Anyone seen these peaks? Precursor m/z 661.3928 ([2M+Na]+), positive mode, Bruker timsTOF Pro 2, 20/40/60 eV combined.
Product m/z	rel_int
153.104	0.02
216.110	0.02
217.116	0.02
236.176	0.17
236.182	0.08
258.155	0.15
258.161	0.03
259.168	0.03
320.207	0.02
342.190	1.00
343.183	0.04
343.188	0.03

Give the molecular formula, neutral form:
C16H25N5O2
Major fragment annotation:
342.190 C16H25N5NaO2+; 236.176 C13H22N3O+
Which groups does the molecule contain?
secondary amine
Which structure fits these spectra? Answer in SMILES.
Cc1nc(C2(NCc3noc(C(C)(C)C)n3)CCCCC2)no1
